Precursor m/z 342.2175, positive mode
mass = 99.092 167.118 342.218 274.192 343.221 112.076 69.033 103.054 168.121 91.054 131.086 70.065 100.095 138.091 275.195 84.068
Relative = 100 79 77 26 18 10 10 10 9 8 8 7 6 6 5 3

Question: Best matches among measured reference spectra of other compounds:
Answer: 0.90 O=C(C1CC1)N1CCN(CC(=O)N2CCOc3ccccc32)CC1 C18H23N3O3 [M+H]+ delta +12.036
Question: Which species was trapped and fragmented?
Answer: [M+H]+
Question: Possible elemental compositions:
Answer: C20H27N3O2 (-0.3 ppm), C11H29FN7O2P (-0.6 ppm), C10H28FN9OS (-5.7 ppm), C18H26F3N3 (+6.9 ppm), C16H23N9 (+7.6 ppm); 26 CHNOPSFCl formulas within 10 ppm
Question: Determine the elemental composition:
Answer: C20H27N3O2
Question: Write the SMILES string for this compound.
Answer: O=C(CN1CCN(C(=O)C2CC2)CC1)NCC1(c2ccccc2)CC1
Question: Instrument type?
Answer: Bruker timsTOF Pro 2
Question: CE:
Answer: stepped 20/40/60 eV
Question: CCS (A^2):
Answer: 189.8
